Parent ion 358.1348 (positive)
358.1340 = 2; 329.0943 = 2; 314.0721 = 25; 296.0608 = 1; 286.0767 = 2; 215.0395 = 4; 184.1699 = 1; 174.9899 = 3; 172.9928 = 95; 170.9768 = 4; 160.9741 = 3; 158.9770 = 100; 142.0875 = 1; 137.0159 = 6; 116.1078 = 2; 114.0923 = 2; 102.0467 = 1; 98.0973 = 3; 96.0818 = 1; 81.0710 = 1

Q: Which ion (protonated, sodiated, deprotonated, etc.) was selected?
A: [M+H]+
Q: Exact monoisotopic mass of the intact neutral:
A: 357.1262
Q: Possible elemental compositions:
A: C25H15N3 (+2.6 ppm), C9H15F4N9O2 (-2.7 ppm), C18H25Cl2NO2 (+3.6 ppm), C11H21F6N3OS (-9.6 ppm); 76 CHNOPSFCl formulas within 10 ppm
Q: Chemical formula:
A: C18H25Cl2NO2
Q: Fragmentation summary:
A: 314.0721 C15H18Cl2NO2+, 215.0395 C11H13Cl2+
Q: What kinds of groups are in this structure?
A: amide; alcohol; benzene ring; pyrrolidine; aryl chloride
Q: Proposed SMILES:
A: CCC(CC)(C(=O)N1CC(C)C(CO)C1)c1ccc(Cl)c(Cl)c1
Q: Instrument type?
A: Bruker timsTOF Pro 2
Q: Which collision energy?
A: 40 eV
